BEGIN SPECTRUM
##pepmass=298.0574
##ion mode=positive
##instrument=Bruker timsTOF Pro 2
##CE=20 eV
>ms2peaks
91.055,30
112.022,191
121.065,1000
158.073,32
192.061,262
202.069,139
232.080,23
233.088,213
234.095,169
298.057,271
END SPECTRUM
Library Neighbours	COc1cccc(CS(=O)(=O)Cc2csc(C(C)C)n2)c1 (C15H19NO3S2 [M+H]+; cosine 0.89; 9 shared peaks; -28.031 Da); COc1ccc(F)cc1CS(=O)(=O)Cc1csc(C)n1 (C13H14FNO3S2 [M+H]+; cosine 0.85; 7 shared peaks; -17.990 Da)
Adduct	[M+H]+
Candidate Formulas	C13H15NO3S2 (+2.7 ppm), C11H12FN5S2 (-5.7 ppm), C7H11F4NO7 (+10.0 ppm); 47 CHNOPSFCl formulas within 10 ppm
Formula	C13H15NO3S2
Diagnostic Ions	91.055 = benzyl/tropylium
Smiles	c1(OC)cccc(CS(=O)(=O)Cc2csc(C)n2)c1
